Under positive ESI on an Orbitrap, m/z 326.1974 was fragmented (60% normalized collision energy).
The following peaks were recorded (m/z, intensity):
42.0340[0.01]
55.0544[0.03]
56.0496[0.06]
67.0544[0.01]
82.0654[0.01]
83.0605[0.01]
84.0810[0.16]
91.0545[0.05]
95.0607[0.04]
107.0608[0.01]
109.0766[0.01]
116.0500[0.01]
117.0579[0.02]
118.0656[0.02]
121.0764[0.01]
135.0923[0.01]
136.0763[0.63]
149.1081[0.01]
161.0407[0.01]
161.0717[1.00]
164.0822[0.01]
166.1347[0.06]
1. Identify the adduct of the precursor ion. [M+H]+
2. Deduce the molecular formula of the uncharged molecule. C18H23N5O
3. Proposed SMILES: Cn1nccc1C1CCN(C(=O)Nc2ccc3c(n2)CCC3)CC1
